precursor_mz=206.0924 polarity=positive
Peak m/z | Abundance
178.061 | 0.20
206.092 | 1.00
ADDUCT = [M+H]+
CANDIDATE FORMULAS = C10H11N3O2 (0.0 ppm), C5H12ClN7 (+4.2 ppm)
FORMULA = C10H11N3O2
FRAGMENTS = 178.061 C8H8N3O2+
NEUTRAL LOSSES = C2H4 (ethylene) to 178.061
SMILES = CCn1ncc2cc(C(=O)O)c(C)nc21
INSTRUMENT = Orbitrap ID-X
COLLISION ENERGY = NCE 20
